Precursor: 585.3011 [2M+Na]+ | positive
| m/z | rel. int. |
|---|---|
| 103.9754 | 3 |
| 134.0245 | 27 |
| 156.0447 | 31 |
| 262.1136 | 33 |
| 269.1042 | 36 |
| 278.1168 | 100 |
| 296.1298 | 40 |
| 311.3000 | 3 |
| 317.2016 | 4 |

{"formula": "C14H23N3OS", "precursor_ion": "C28H46N6NaO2S2+", "smiles": "Cc1ncc(CNC(=O)N(C2CC2)C(C)C(C)C)s1", "instrument": "Bruker timsTOF Pro 2", "collision_energy": "60 eV", "ccs": "232.8"}
